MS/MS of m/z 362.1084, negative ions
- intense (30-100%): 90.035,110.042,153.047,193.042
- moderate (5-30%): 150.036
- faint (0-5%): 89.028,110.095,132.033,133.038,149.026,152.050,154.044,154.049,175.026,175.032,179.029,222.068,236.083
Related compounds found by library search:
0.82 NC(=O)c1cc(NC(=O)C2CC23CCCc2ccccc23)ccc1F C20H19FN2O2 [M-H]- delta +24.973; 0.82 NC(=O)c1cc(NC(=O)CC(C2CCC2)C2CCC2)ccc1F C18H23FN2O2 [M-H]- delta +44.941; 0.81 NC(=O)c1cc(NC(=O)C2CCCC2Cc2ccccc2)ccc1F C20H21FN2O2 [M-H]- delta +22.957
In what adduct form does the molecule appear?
[M-H]-
MolecularFormula:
C18H19ClFN3O2
Which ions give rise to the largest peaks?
193.042 C9H6FN2O2-; 153.047 C7H6FN2O-; 110.042 C6H5FN-
SMILES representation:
CCN(CC(=O)Nc1ccc(F)c(C(N)=O)c1)Cc1ccc(Cl)cc1
Instrument:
Bruker timsTOF Pro 2
CE:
60 eV
CCS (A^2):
191.5
